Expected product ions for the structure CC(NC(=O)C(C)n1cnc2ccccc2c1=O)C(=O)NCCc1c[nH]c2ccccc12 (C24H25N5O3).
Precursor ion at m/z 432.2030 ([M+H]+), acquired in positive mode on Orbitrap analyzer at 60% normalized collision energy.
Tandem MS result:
```
120.0442   5%
129.0446   36%
144.0806   19%
173.0710   100%
188.0710   10%
```
